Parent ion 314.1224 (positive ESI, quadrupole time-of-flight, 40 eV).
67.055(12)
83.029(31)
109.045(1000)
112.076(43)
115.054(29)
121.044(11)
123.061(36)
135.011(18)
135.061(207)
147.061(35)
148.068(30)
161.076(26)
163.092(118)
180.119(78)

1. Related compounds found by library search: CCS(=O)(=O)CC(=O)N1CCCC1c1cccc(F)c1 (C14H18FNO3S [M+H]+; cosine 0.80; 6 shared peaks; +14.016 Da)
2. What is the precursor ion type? [M+H]+
3. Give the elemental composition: C15H20FNO3S
4. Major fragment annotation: 180.119 C11H15FN+, 163.092 C11H12F+, 148.068 C10H9F+, 147.061 C10H8F+, 135.061 C9H8F+, 123.061 C8H8F+, 112.076 C6H10NO+, 109.045 C7H6F+
5. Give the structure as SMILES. CCS(=O)(=O)CC(=O)N1CCCC1Cc1ccc(F)cc1
